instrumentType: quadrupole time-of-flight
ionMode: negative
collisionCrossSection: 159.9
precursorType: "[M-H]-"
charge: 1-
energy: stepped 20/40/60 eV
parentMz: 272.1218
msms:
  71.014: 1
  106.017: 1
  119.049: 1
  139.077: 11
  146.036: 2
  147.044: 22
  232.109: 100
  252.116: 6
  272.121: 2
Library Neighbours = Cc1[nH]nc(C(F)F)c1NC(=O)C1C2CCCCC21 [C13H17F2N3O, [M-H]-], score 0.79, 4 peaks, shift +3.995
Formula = C12H17F2N3O2
Precursor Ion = C12H16F2N3O2-
Smiles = Cc1[nH]nc(C(F)F)c1NC(=O)CC1CCOCC1
